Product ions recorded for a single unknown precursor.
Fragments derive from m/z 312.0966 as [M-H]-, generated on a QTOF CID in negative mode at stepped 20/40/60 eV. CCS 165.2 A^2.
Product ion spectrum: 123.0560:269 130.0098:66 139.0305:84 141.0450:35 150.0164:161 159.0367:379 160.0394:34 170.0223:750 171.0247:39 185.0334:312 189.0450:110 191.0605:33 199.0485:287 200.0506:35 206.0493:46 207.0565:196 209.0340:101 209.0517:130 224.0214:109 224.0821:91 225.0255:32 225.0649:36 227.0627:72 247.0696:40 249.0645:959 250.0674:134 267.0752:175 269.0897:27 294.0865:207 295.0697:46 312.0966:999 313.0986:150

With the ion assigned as [M-H]-, the free molecule has mass 312.0966 + 1.0073 = 313.1039.
Considering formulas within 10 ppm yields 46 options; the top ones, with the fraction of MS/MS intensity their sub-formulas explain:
C9H20N3O7P 0.0 ppm, 70%
C14H14F3N3O2 +0.2 ppm, 83%
C9H20FN5O2S2 -1.2 ppm, 77%
C9H12FN9O3 -2.7 ppm, 77%
C10H24N3O2PS2 -2.8 ppm, 72%
With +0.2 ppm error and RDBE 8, C14H14F3N3O2 fits the fragments better than the alternatives.
Identify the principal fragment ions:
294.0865 C14H11F3N3O-, loss of water (H2O)
249.0645 C13H8F3N2-, loss of CH5NO2
199.0485 C9H6F3N2-, loss of C5H7NO2
185.0334 C8H4F3N2-, loss of C6H9NO2
170.0223 C8H3F3N-, loss of C6H10N2O2
159.0367 C9H4FN2-, loss of C5H9F2NO2
123.0560 C6H7N2O-, loss of C8H6F3NO
Bond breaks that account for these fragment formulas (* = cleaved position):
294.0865 *C1(C(N)=O)CCCN(c2cc(C#N)ccc2C(F)(F)F)C1
249.0645 *C1(*)CCCN(c2cc(C#N)ccc2C(F)(F)F)C1
185.0334 *N(*)c1cc(C#N)ccc1C(F)(F)F
170.0223 *c1cc(C#N)ccc1C(F)(F)F
Everything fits N#Cc1ccc(C(F)(F)F)c(N2CCCC(O)(C(N)=O)C2)c1, a C14H14F3N3O2 molecule.
